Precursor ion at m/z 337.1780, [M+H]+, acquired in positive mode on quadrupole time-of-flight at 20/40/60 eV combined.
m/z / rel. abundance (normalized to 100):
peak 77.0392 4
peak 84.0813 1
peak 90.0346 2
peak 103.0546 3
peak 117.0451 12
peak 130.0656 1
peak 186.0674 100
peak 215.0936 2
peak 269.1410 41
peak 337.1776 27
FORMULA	C18H20N6O
SMILES	Cc1nn(-c2ccccc2)nc1C(=O)N1CCCC(n2cccn2)C1
